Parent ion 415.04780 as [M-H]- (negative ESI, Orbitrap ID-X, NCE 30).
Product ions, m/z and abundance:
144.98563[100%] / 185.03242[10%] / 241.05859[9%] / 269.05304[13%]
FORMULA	C18H13ClF4N2O3
CLASS	Benzenoids > Benzene and substituted derivatives > Trifluoromethylbenzenes
SMILES	CC(O)(COc1ccc(Cl)c(F)c1)C(=O)Nc1ccc(C#N)c(C(F)(F)F)c1
NAME	S-23
